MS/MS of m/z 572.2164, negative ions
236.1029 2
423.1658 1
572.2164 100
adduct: [M-H]-
formula: C27H35N5O7S
class: Carboxylic acids and derivatives / Amino acids, peptides, and analogues
smiles: CSCCC(NC(=O)C(Cc1ccccc1)NC(=O)CNC(=O)CNC(=O)C(N)Cc1ccc(O)cc1)C(=O)O
name: MET-enkephalin
reported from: Mytilus edulis
instrument: Orbitrap ID-X
collision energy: NCE 20%
